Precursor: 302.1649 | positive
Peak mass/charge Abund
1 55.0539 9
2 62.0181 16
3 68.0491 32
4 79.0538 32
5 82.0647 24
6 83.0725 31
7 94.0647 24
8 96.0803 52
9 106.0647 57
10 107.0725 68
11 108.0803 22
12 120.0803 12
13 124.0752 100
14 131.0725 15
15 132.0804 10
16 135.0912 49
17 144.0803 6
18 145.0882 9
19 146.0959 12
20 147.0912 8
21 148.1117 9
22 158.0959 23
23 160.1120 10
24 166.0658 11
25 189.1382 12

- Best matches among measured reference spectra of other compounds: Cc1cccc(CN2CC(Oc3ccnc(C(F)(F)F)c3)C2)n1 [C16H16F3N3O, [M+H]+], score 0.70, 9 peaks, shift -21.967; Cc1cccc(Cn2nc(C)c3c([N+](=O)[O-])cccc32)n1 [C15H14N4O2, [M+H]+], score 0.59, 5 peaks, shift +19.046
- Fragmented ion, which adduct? [M+H]+
- Anyone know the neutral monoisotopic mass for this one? 301.1590
- Possible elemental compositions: C10H17F2N9 (+0.4 ppm), C9H24FN5O3S (-2.5 ppm), C17H20FN3O (-4.7 ppm); 11 CHNOPSFCl formulas within 5 ppm
- Best-fit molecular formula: C17H20FN3O
- What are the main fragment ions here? 135.0912 C8H11N2+, 107.0725 C7H9N+, 106.0647 C7H8N+, 96.0803 C6H10N+, 94.0647 C6H8N+, 83.0725 C5H9N+, 79.0538 C6H7+, 68.0491 C4H6N+
- Which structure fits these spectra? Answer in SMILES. Cc1cccc(CN2CCC(COc3ccc(F)cn3)C2)n1
- Instrument: Orbitrap ID-X
- CE: NCE 60
